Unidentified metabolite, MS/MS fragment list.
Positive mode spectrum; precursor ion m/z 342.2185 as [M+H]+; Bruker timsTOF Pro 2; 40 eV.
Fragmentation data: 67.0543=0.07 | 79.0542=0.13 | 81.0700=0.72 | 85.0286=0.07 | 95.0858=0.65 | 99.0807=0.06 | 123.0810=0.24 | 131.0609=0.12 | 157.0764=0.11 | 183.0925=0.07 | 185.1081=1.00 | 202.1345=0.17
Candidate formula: C20H27N3O2. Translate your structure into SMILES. CC1CCC(CCC(=O)NC2CCN(c3ccc(C#N)cc3)CC2)O1.
